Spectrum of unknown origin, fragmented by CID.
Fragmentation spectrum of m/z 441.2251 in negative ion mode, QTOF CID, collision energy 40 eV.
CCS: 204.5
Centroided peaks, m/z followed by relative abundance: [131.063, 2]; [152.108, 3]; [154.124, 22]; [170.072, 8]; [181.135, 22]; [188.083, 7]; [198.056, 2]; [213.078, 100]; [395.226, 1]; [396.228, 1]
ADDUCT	[M+HCOO]-
FORMULA	C21H28N6O2
SMILES	CCNC(=O)C1(NCc2nnc3n(C)c(=O)c4cc(C)ccc4n23)CCCCC1
